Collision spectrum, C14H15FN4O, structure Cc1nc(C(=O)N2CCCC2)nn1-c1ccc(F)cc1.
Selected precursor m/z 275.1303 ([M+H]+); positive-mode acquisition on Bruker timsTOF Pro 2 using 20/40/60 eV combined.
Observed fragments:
+++ [> 30 %]: [135.0362; 204.0578; 275.1322]
++ [5–30 %]: [83.0303; 95.0300]
+ [≤ 5 %]: [222.0683]
